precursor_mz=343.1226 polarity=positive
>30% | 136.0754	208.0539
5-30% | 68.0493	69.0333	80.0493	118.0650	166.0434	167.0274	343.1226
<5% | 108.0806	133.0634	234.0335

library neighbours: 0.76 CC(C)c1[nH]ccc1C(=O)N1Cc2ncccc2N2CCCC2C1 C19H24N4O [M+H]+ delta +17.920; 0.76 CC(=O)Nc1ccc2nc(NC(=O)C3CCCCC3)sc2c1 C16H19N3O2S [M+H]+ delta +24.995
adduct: [M+H]+
candidate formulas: C17H15F5N2 (-0.6 ppm), C17H18N4O2S (+0.8 ppm), C12H18F4N4OS (+4.6 ppm); 35 CHNOPSFCl formulas within 5 ppm
formula: C17H18N4O2S
groups: amide; benzene ring; thiazole
smiles: n1c(NC(=O)CCCn2cccc2)sc2cc(NC(C)=O)ccc12
instrument: Orbitrap ID-X
collision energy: NCE 15/20/30/60 merged
